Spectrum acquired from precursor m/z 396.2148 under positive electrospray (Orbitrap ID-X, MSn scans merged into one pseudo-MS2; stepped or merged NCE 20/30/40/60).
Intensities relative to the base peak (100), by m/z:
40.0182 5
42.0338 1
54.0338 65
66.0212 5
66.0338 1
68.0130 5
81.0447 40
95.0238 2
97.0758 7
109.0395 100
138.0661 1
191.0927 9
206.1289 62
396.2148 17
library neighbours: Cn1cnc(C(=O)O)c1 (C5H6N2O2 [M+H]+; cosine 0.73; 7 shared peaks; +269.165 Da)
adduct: [M+H]+
neutral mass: 395.2070
formula: C20H25N7O2
fragments: 206.1289 C11H16N3O+; 191.0927 C9H11N4O+; 109.0395 C5H5N2O+; 97.0758 C5H9N2+; 81.0447 C4H5N2+; 66.0212 C3H2N2+; 54.0338 C3H4N+; 40.0182 C2H2N+
smiles: Cc1cc(C)n(-c2cc(OCC3CCN(C(=O)c4cncn4C)CC3)ncn2)n1
